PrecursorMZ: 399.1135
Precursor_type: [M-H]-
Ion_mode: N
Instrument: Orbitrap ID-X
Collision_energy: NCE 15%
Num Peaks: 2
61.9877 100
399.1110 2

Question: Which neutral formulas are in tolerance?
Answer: C19H17F5N2O2 (-0.6 ppm), C19H20N4O4S (+0.6 ppm), C17H22F2N4OS2 (+1.2 ppm); 88 CHNOPSFCl formulas within 5 ppm
Question: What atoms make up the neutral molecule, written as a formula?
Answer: C19H20N4O4S
